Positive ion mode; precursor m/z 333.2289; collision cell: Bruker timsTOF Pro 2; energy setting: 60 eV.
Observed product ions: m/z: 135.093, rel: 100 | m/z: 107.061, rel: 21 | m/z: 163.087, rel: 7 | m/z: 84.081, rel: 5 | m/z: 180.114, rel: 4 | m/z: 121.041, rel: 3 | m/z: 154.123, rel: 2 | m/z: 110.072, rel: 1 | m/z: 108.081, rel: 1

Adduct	[M+H]+
Formula	C18H28N4O2
Groups	amide, alcohol, tertiary amine, pyrrolidine, pyrazole
Smiles	O=C(Cc1cnn2c1CCCC2)NC1CCCC1N1CCC(O)C1
